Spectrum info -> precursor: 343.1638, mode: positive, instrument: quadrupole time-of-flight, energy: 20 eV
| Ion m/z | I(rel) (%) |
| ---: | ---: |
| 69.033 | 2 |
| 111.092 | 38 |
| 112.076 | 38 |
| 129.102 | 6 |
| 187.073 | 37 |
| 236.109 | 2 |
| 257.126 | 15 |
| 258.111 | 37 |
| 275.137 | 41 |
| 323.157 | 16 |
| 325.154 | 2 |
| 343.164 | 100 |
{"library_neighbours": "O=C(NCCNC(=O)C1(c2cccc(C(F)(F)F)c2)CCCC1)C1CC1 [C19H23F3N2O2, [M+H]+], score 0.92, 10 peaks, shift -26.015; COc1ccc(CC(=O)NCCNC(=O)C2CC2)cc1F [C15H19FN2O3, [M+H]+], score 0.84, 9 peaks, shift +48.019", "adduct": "[M+H]+", "neutral_mass": "342.1555", "formula": "C17H21F3N2O2", "fragments": "275.137 C13H18F3N2O+; 112.076 C6H10NO+; 111.092 C6H11N2+", "groups": "amide; benzene ring; trifluoromethyl", "smiles": "CC(C)(C(=O)NCCNC(=O)C1CC1)c1cccc(C(F)(F)F)c1", "name": "N-[2-(cyclopropylformamido)ethyl]-2-methyl-2-[3-(trifluoromethyl)phenyl]propanamide"}
